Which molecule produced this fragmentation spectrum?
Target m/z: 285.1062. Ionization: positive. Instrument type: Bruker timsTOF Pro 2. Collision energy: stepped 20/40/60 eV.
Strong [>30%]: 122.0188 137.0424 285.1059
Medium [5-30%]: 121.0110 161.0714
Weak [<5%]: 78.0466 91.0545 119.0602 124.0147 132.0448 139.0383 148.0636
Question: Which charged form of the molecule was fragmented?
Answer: [M+H]+
Question: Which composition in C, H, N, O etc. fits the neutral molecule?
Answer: C16H16N2OS
Question: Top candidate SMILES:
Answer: CSc1ccc(CNc2ccc3c(c2)C(=O)NC3)cc1
